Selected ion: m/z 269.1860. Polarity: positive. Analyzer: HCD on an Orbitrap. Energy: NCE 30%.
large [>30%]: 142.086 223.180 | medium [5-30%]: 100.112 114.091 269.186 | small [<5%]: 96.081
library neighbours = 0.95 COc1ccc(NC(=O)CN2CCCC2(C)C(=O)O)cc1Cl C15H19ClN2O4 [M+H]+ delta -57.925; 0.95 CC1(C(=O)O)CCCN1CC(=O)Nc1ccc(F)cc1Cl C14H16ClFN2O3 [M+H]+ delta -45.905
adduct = [M+H]+
neutral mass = 268.1787
formula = C14H24N2O3
smiles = CC1CCN(C(=O)CN2CCCC2(C)C(=O)O)CC1
